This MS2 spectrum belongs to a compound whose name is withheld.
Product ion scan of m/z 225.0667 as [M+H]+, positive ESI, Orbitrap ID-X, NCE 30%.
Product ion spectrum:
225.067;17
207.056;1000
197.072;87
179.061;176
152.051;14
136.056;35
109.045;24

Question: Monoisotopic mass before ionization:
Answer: 224.0597
Question: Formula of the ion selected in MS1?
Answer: C10H10FN2O3+
Question: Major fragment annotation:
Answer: 207.056 C10H8FN2O2+, 197.072 C9H10FN2O2+, 179.061 C9H8FN2O+, 136.056 C8H7FN+
Question: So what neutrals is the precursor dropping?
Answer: H2O (water) to 207.056, CO (carbon monoxide) to 197.072, CH2O2 (formic acid (or H2O + CO)) to 179.061
Question: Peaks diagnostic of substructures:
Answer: 109.045 = fluorobenzyl
Question: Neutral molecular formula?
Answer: C10H9FN2O3
Question: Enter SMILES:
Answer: C1(=O)NCCN1c1ccc(F)c(C(=O)O)c1
